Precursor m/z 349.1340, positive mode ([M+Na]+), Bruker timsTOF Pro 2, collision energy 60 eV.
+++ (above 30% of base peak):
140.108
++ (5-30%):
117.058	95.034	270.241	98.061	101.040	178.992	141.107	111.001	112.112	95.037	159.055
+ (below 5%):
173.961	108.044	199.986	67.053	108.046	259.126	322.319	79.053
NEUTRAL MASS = 326.1442
PRECURSOR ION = C16H20F2N2NaO3+
FRAGMENTS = 140.108 C8H14NO+; 112.112 C7H14N+; 108.044 C6H6NO+; 98.061 C5H8NO+; 95.037 C5H5NO+; 95.034 C3H6NNaO+
FORMULA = C16H20F2N2O3
RDBE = 7
GROUPS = amide; lactam; benzene ring; aryl fluoride
SMILES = N1(CCNC(=O)COc2cc(F)ccc2F)CCCCCC1=O
